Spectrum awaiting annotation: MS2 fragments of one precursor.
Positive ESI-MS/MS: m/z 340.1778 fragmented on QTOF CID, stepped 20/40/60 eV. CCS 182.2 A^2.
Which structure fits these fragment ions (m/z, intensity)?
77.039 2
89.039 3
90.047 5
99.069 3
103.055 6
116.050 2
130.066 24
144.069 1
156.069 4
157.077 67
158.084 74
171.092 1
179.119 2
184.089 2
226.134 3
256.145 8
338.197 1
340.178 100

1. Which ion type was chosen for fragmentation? [M+H]+
2. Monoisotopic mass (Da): 339.1695
3. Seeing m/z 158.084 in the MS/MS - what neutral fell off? C8H12N3O2
4. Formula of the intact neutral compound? C18H21N5O2
5. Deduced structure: Cc1noc(C2C(C)OCCN2Cc2ccc(-n3ccnc3)cc2)n1
